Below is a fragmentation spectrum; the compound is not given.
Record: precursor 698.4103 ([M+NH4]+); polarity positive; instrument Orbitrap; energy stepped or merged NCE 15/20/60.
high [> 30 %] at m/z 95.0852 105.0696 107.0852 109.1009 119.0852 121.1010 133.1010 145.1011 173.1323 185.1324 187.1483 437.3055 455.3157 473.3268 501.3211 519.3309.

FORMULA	C36H56O12
SMILES	CC1(C)CCC2(C(=O)OC3OC(CO)C(O)C(O)C3O)CCC3(C)C(=CCC4C5(C)CC(O)C(O)C(C)(C(=O)O)C5CCC43C)C2C1O
REPORTED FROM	Quercus robur, Barringtonia acutangula
